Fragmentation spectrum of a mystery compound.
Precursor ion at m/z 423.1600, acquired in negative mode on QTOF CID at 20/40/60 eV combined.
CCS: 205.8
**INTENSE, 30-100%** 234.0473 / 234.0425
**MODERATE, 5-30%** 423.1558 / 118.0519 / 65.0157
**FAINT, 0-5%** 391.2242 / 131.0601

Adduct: [M-H]-
Neutral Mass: 424.1666
Precursor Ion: C23H24ClN4O2-
Fragments: 234.0425 C11H9ClN3O-, 131.0601 C8H7N2-
Formula: C23H25ClN4O2
Groups: tertiary amine, benzene ring, morpholine, aryl chloride
Smiles: O=c1c(Cl)c(NCc2ccccc2CN2CCOCC2)cnn1Cc1ccccc1
